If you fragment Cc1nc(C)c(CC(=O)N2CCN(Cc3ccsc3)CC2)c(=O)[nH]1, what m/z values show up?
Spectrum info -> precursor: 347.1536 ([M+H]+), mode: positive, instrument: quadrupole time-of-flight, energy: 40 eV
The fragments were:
strong (>30%): 97.0112 137.0713
medium (5-30%): 96.0449 165.0669 183.0955
